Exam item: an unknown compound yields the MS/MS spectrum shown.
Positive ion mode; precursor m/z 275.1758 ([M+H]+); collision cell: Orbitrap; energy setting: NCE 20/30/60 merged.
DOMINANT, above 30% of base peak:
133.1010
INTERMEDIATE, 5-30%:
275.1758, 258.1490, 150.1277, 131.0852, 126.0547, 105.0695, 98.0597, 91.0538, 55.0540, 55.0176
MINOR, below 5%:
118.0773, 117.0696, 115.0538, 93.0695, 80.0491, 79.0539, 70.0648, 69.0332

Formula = C16H22N2O2
Smiles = Cc1cccc(C)c1CCNC(=O)C1CCNC(=O)C1
